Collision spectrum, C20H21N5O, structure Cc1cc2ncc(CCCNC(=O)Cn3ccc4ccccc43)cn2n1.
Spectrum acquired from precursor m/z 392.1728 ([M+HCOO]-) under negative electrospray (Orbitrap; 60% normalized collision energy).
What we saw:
strong (>30%): 44.998 160.088
medium (5-30%): 41.998 116.051
weak (<5%): 158.072 199.088
